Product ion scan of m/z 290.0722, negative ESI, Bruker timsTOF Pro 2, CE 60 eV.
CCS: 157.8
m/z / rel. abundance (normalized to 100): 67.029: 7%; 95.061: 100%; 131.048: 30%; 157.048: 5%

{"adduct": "[M-H]-", "neutral_mass": "291.0790", "precursor_ion": "C12H12N5O2S-", "fragments": "95.061 C5H7N2-, 67.029 C3H3N2-", "formula": "C12H13N5O2S", "rdbe": "9", "groups": "aniline nitrogen; sulfonamide; benzene ring; imidazole", "smiles": "CCn1cnc(S(=O)(=O)Nc2cccc3[nH]cnc23)c1", "name": "N-(1H-1,3-benzodiazol-4-yl)-1-ethyl-1H-imidazole-4-sulfonamide"}
